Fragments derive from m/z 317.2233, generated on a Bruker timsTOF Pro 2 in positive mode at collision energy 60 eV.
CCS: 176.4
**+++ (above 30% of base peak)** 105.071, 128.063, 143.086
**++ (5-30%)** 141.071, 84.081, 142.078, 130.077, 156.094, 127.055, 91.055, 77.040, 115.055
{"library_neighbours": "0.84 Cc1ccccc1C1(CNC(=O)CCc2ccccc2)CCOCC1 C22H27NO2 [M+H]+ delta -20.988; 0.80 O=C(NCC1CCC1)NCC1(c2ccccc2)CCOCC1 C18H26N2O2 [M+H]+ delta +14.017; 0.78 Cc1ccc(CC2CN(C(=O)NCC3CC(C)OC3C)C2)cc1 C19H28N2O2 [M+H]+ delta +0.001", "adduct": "[M+H]+", "neutral_mass": "316.2151", "candidate_formulas": "C17H33O3P (-2.2 ppm), C19H28N2O2 (+3.0 ppm), C14H26F2N6 (-8.5 ppm); 13 CHNOPSFCl formulas within 10 ppm", "formula": "C19H28N2O2", "smiles": "C(NC(=O)C1CCCC1N)C1(c2ccccc2C)CCOCC1"}
